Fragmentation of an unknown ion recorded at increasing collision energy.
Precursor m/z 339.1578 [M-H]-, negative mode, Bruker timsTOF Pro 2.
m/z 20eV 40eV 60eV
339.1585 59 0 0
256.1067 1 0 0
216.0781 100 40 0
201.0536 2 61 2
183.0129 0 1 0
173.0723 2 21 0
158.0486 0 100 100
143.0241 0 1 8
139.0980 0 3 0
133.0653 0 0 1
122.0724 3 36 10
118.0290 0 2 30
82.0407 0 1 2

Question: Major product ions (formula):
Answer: 216.0781 C11H10N3O2-; 201.0536 C8H5N6O-; 173.0723 C10H9N2O-; 122.0724 C6H8N3-
Question: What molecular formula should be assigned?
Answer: C17H20N6O2
Question: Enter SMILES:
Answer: c1(-c2ccc(OC)cc2)cc(C(=O)NC(CC)c2nc(C)n[nH]2)[nH]n1
